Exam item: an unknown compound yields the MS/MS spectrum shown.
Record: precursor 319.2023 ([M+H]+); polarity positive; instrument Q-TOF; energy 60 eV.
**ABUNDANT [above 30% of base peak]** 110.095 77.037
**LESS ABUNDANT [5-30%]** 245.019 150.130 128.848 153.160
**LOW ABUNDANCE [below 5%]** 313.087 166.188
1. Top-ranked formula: C18H26N2O3
2. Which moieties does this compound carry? amide, phenol, tertiary amine, benzene ring, piperidine, morpholine
3. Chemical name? 1-[(4aS,8aR)-6-ethyl-octahydro-2H-pyrido[4,3-b][1,4]oxazin-4-yl]-3-(4-hydroxyphenyl)propan-1-one
4. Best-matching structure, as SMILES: CCN1CCC2OCCN(C(=O)CCc3ccc(O)cc3)C2C1
